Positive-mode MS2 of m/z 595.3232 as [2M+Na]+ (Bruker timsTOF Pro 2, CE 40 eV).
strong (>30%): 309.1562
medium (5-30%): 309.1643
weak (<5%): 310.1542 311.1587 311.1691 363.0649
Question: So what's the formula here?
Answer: C17H22N2O2
